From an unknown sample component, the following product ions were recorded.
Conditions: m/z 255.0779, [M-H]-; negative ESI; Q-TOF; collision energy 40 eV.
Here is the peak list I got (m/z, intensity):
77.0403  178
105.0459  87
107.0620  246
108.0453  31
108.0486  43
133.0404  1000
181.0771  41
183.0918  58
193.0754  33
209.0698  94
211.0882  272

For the [M-H]- case the neutral comes to 255.0779 + 1.0073 = 256.0852 Da.
Neutral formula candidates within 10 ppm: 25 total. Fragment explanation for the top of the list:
C14H12N2O3 +1.5 ppm, 98%
C11H13FN2O4 -3.0 ppm, 98%
C10H16F3O2P +4.6 ppm, 92%
C8H13N6O2P +5.5 ppm, 95%
C7H9FN8O2 +7.5 ppm, 94%
Tied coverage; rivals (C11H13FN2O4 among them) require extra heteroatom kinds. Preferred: C14H12N2O3, +1.5 ppm, RDBE 10.
What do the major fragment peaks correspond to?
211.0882 C13H11N2O-, loss of carbon dioxide (CO2)
209.0698 C13H9N2O-, loss of formic acid (or H2O + CO) (CH2O2)
183.0918 C12H11N2-, loss of C2O3
133.0404 C7H5N2O-, loss of C7H6O2
107.0620 C6H7N2-, loss of C8H4O3
105.0459 C6H5N2-, loss of C8H6O3
77.0403 C6H5-, loss of C8H6N2O3
Explained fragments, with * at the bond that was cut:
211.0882 *c1ccccc1C(=O)Nc1cc(C)ccn1
209.0698 *c1ccccc1C(=O)Nc1cc(C)ccn1
133.0404 *C(=O)Nc1cc(C)ccn1
107.0620 *Nc1cc(C)ccn1
Structure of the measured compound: 2-[(4-methylpyridin-2-yl)carbamoyl]benzoic acid, C14H12N2O3, c1cnc(NC(=O)c2ccccc2C(=O)O)cc1C.
